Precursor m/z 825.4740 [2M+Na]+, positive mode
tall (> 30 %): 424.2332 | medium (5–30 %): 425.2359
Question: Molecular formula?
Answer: C21H31N5O3
Question: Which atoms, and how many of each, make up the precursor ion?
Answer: C42H62N10NaO6+
Question: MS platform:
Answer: Bruker timsTOF Pro 2
Question: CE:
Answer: 20/40/60 eV combined
Question: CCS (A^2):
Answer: 295.4
